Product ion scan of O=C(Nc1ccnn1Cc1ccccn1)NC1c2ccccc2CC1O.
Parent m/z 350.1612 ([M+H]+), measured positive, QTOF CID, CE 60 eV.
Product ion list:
65.0383 8
79.0539 3
80.0491 5
92.0496 100
96.0552 4
103.0543 3
105.0700 9
107.0604 11
115.0548 3
131.0605 7
133.0653 7
201.0775 4
Ion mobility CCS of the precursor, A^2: 183.8
